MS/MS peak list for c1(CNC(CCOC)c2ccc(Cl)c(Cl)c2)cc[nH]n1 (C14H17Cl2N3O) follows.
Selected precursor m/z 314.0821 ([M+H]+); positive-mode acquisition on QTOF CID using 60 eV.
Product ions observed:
{"msms": [[81.0455, 1.00, "C4H5N2+"], [89.0391, 0.05], [99.0001, 0.03], [102.0467, 0.02], [115.0554, 0.03], [122.9999, 0.19, "C7H4Cl+"], [132.9613, 0.04], [158.9768, 0.91, "C7H5Cl2+"], [172.9920, 0.03, "C8H7Cl2+"]]}
